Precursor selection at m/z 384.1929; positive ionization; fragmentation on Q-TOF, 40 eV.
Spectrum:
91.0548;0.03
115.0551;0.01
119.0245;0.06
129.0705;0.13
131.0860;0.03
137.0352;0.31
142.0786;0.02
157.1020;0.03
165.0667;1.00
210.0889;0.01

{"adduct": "[M+H]+", "neutral_mass": "383.1845", "candidate_formulas": "C16H28F3N3O2S (+0.5 ppm), C21H25N3O4 (+2.9 ppm), C15H27F2N3O6 (-3.0 ppm), C21H26ClN5 (-5.3 ppm), C10H26F4N7O2P (+9.0 ppm); 66 CHNOPSFCl formulas within 10 ppm", "formula": "C21H25N3O4", "precursor_ion": "C21H26N3O4+", "smiles": "CCn1cc(NC(=O)C(=O)NC(CC2CCOC2)c2ccccc2)ccc1=O"}
